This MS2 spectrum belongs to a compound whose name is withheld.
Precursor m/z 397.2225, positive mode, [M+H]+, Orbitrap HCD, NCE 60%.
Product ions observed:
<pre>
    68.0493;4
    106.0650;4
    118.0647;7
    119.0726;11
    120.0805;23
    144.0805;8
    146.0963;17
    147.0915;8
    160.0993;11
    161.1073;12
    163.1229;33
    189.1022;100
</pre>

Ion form [M+H]+; neutral M computed as 397.2225 - 1.0073 = 396.2152.
Filtering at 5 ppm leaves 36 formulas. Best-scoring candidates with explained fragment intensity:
C17H29ClN8O -0.2 ppm, 100%
C16H29N8O2P +0.3 ppm, 100%
C15H25FN10O2 +1.6 ppm, 100%
C22H28N4O3 -2.3 ppm, 100%
C18H24N10O +4.5 ppm, 100%
Equally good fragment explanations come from C22H28N4O3 and C18H24N10O. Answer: C22H28N4O3, with -2.3 ppm error and RDBE 11.
Observed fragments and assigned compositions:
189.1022 C11H13N2O+, loss of C11H16N2O2
163.1229 C10H15N2+, loss of C12H14N2O3
161.1073 C10H13N2+, loss of C12H16N2O3
160.0993 C10H12N2+, loss of C12H17N2O3
147.0915 C9H11N2+, loss of C13H18N2O3
146.0963 C10H12N+, loss of C12H17N3O3
144.0805 C10H10N+, loss of C12H19N3O3
120.0805 C8H10N+, loss of C14H19N3O3
119.0726 C8H9N+, loss of C14H20N3O3
These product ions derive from CC(C)C(NC(=O)N1CCN(c2ccccc2)CC1)C(=O)Nc1ccc(O)cc1, molecular formula C22H28N4O3.
